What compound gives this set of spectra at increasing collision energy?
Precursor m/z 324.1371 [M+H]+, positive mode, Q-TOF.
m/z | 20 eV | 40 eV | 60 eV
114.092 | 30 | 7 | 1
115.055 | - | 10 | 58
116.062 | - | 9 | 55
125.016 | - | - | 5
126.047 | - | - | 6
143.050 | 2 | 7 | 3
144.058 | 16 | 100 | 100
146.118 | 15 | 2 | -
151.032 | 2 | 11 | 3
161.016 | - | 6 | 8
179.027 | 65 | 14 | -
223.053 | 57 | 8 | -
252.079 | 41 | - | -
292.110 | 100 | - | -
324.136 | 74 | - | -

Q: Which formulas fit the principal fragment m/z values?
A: 292.110 C16H19ClNO2+; 252.079 C13H15ClNO2+; 223.053 C12H12ClO2+; 179.027 C10H8ClO+; 151.032 C9H8Cl+; 146.118 C7H16NO2+; 116.062 C9H8+; 115.055 C9H7+
Q: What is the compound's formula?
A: C17H22ClNO3
Q: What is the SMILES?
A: COCC1(C)CN(C(=O)C2CC2c2cccc(Cl)c2)CCO1
